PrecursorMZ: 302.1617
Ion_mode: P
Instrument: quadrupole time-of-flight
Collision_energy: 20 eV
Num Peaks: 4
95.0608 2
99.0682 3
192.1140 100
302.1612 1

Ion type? [M+H]+. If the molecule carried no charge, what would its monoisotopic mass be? 301.1539. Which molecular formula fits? C15H19N5O2. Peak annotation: 192.1140 C10H14N3O+. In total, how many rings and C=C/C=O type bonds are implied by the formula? 9. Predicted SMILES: CC1OCCN(Cc2ncccn2)C1c1nc(C2CC2)no1.
